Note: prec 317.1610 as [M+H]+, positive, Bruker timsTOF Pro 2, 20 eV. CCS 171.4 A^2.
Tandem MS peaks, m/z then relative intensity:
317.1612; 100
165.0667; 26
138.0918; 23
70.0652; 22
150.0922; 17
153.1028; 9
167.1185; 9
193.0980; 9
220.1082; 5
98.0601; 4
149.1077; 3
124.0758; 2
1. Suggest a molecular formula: C16H20N4O3
2. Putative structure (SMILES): COc1cc(CNC(=O)N2CCCC2c2cc(C)no2)ccn1
